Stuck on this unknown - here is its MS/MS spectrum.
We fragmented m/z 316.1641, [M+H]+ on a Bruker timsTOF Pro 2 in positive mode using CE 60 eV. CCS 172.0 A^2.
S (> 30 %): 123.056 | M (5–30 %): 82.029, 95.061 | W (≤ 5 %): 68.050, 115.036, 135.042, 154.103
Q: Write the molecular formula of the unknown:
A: C15H20F3N3O
Q: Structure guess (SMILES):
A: c1(C(=O)N2CCC(C(F)(F)F)C3(CCC3)C2)nc(C)[nH]c1C
